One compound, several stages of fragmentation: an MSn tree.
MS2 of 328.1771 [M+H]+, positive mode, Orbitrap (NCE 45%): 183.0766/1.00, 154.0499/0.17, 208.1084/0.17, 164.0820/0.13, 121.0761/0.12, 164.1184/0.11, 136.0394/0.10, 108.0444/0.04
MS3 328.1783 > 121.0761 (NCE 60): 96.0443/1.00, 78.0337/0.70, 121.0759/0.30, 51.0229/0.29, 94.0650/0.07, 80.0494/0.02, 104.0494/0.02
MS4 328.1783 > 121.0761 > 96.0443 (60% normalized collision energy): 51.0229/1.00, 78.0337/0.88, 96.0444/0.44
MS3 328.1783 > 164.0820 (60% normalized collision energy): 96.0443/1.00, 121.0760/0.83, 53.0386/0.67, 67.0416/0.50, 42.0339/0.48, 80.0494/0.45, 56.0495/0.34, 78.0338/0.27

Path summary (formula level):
C17H22N5O2+ -(C10H13N3O2)-> C7H9N2+
C17H22N5O2+ -(C9H12N2O)-> C8H10N3O+
Question: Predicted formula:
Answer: C17H21N5O2
Question: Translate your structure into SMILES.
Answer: Cc1nn(C)c(=O)c(C(=O)N2CCN(c3ccccn3)CC2)c1C
